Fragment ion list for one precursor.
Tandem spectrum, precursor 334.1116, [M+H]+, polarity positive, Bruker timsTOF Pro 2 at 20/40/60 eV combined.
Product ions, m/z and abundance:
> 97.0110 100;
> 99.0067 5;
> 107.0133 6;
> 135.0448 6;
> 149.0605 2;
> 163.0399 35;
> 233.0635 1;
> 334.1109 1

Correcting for [M+H]+, the parent compound comes out at 334.1116 - 1.0073 = 333.1043 Da.
Taking C17H19NO4S from the 68 candidates at 10 ppm (+2.5 ppm error, RDBE 9).
Peak-by-peak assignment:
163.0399 C9H7O3+, loss of C8H13NOS
135.0448 C8H7O2+, loss of C9H13NO2S
107.0133 C6H3O2+, loss of C11H17NO2S
97.0110 C5H5S+, loss of C12H15NO4
Note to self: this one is COCCN(Cc1cccs1)C(=O)c1ccc2c(c1)OCCO2, C17H19NO4S.
